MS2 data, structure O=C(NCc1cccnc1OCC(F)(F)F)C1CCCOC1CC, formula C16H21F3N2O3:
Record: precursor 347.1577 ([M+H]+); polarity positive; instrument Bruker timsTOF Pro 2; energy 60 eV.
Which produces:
strong (>30%): 92.0498 [C6H6N+]
medium (5-30%): 65.0388 [C5H5+] 95.0860 [C7H11+] 110.0403 142.0463 [C7H6F2N+] 162.0527 [C7H7F3N+] 190.0479 [C8H7F3NO+]
weak (<5%): 67.0546 [C5H7+] 71.0494 [C4H7O+] 110.0214
